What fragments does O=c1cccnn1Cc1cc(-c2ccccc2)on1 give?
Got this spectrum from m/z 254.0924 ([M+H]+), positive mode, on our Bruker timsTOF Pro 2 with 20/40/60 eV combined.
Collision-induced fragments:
77.039:40 81.046:18 103.055:17 105.034:50 109.040:100 130.066:5 158.061:10 226.098:74 254.093:23
